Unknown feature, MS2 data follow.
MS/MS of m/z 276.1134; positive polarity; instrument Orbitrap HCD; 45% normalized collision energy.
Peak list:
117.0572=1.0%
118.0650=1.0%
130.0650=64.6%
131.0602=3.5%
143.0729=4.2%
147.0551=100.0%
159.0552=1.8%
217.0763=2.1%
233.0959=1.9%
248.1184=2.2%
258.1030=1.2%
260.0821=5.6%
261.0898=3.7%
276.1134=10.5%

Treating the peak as [M+H]+ leaves a neutral of 276.1134 - 1.0073 = 275.1061 Da.
Within 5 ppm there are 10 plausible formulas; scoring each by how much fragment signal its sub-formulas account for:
C17H13N3O +1.0 ppm, 100%
C7H11F2N9O +2.4 ppm, 100%
C14H14FN3O2 -3.2 ppm, 92%
Candidate C17H13N3O preferred (+1.0 ppm, RDBE 13); candidates such as C7H11F2N9O achieve the same coverage only with more heteroatom kinds.
Explaining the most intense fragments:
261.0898 C16H11N3O+, loss of a methyl radical (CH3)
260.0821 C16H10N3O+, loss of CH4
147.0551 C8H7N2O+, loss of C9H7N
143.0729 C10H9N+, loss of C7H5N2O
130.0650 C9H8N+, loss of C8H6N2O; indolylmethyl (quinolinium)
Hence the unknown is Cn1cc(C=C2C(=O)Nc3cccnc32)c2ccccc21, corresponding to C17H13N3O.
